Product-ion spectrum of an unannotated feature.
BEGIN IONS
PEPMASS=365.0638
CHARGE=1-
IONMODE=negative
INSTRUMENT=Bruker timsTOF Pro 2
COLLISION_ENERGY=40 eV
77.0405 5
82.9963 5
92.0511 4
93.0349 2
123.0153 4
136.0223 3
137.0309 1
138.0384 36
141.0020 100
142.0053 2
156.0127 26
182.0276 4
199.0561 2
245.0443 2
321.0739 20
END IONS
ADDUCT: [M-H]-
NEUTRAL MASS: 366.0708
PRECURSOR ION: C16H17N2O4S2-
FRAGMENTS: 321.0739 C15H17N2O2S2-, 182.0276 C8H8NO2S-, 156.0127 C6H6NO2S-, 141.0020 C6H5O2S-, 138.0384 C7H8NS-, 123.0153 C6H5NS-, 82.9963 C4H3S-, 77.0405 C6H5-
NEUTRAL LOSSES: CO2 (carbon dioxide) to 321.0739
FORMULA: C16H18N2O4S2
RDBE: 9
GROUPS: carboxylic acid, tertiary amine, sulfonamide, benzene ring, piperazine, thiophene
SMILES: O=C(O)c1sccc1CN1CCN(S(=O)(=O)c2ccccc2)CC1
